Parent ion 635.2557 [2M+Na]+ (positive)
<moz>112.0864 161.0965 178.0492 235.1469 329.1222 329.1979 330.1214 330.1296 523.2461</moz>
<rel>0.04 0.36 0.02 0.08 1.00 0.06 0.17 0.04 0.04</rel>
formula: C14H18N4O4
fragments: 329.1222 C14H18N4NaO4+, 112.0864 C5H10N3+
groups: amide, alcohol, furan
smiles: Cc1occc1CN(C)C(=O)c1cn(C2COCC2O)nn1
instrument: Bruker timsTOF Pro 2
collision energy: 60 eV
ccs: 257.5
